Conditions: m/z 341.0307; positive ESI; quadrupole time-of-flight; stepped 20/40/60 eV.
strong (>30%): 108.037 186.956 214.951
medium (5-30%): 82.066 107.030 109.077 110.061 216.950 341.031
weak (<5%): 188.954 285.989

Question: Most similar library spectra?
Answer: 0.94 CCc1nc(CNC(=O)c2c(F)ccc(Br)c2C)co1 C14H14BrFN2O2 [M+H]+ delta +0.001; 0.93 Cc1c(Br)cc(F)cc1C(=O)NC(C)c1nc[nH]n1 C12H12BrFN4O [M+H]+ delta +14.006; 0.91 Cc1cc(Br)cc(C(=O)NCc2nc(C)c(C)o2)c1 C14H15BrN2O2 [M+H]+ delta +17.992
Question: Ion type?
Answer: [M+H]+
Question: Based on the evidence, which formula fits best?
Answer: C14H14BrFN2O2
Question: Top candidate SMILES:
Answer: CCc1nc(CNC(=O)c2cc(F)cc(Br)c2C)co1
